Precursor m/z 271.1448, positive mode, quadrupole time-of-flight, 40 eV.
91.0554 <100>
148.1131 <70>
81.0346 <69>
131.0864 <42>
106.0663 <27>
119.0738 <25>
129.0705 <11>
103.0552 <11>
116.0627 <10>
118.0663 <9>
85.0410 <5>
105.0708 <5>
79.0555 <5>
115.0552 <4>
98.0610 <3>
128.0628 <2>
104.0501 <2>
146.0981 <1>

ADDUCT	[M+H]+
NEUTRAL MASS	270.1368
FORMULA	C16H18N2O2
FRAGMENTS	148.1131 C10H14N+, 131.0864 C10H11+, 119.0738 C8H9N+, 91.0554 C7H7+, 81.0346 C5H5O+
NAME	1-[(furan-2-yl)methyl]-3-[(1-phenylcyclopropyl)methyl]urea
SMILES	O=C(NCc1ccco1)NCC1(c2ccccc2)CC1
